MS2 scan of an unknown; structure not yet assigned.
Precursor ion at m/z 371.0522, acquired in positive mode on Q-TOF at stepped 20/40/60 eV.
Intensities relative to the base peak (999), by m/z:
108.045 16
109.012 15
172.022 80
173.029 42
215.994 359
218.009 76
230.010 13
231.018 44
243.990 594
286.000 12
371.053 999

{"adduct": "[M+H]+", "neutral_mass": "370.0446", "precursor_ion": "C18H15N2O3S2+", "fragments": "243.990 C12H6NOS2+, 218.009 C11H8NS2+, 215.994 C11H6NS2+, 172.022 C10H6NS+", "formula": "C18H14N2O3S2", "rdbe": "13", "groups": "carboxylic acid; amide; benzene ring; piperidine; pyrrolidine; thiophene; thiazole", "smiles": "O=C(O)C1C2CN(C(=O)c3ccc(-c4nc5ccccc5s4)s3)CC21"}
